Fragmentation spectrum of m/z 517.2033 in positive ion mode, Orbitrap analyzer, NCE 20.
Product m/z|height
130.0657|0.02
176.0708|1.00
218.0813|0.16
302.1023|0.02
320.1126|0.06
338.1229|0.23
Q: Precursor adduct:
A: [M+NH4]+
Q: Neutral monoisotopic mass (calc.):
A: 499.1690
Q: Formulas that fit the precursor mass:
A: C18H25F4N5O7 (+0.9 ppm), C22H29NO12 (+1.0 ppm), C21H25ClF3N7O2 (-3.1 ppm), C26H24F3N3O4 (-4.8 ppm); 174 CHNOPSFCl formulas within 5 ppm
Q: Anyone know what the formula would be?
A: C22H29NO12
Q: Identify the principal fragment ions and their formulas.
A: 338.1229 C16H20NO7+; 218.0813 C12H12NO3+; 176.0708 C10H10NO2+
Q: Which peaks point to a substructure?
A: 130.0657 = indolylmethyl (quinolinium)
Q: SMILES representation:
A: O=C(O)Cc1cn(C2OC(CO)C(O)C(O)C2OC2OC(CO)C(O)C(O)C2O)c2ccccc12
